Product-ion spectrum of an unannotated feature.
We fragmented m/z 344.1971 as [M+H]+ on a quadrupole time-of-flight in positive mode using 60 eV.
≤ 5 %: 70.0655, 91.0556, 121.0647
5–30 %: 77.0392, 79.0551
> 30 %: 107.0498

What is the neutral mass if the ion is [M+H]+? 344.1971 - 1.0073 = 343.1898 Da.
Elemental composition C19H25N3O3 (+0.7 ppm, RDBE 9), picked from 39 formulas within 10 ppm.
Diagnostic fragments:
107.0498 C7H7O+, loss of C12H19N3O2
79.0551 C6H7+, loss of C13H19N3O3
77.0392 C6H5+, loss of C13H21N3O3; phenyl
Observed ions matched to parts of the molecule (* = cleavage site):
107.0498 *Cc1ccccc1O*
79.0551 *c1ccccc1*
77.0392 *c1ccccc1*
Identified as O=C(NCc1ccccc1OC1CCCC1)N1CC(=O)N(C2CC2)C1 (molecular formula C19H25N3O3).
